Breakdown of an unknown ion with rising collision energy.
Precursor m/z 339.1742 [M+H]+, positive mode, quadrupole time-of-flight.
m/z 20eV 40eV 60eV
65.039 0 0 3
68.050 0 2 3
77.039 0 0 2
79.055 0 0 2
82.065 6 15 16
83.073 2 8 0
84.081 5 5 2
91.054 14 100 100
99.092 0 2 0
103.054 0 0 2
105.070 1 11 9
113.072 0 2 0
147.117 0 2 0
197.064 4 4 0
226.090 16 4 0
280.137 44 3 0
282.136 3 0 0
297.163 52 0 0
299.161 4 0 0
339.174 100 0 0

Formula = C17H26N2O3S
Smiles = CC(=O)NC1CCN(S(=O)(=O)c2ccccc2C(C)(C)C)CC1
